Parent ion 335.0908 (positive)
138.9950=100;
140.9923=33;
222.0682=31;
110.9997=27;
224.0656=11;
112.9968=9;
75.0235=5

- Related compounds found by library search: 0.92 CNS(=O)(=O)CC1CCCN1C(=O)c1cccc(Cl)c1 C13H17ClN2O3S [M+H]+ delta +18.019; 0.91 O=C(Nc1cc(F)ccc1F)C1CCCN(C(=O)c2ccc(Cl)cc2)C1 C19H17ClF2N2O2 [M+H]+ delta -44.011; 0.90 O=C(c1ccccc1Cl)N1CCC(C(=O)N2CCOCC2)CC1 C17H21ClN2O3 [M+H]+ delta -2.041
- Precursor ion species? [M+H]+
- What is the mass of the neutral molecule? 334.0833
- Which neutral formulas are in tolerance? C15H15ClN4O3 (+0.8 ppm), C13H17ClF2N4S (+1.4 ppm), C11H23ClO7S (-5.3 ppm), C14H12F2N6S (+6.9 ppm), C10H21ClF2N4S2 (-8.7 ppm); 98 CHNOPSFCl formulas within 10 ppm
- MolecularFormula: C15H15ClN4O3
- SMILES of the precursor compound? O=C(O)c1cn(C2CCCN(C(=O)c3ccccc3Cl)C2)nn1
- Which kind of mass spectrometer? Bruker timsTOF Pro 2
- Energy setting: stepped 20/40/60 eV
- Collision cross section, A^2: 171.1
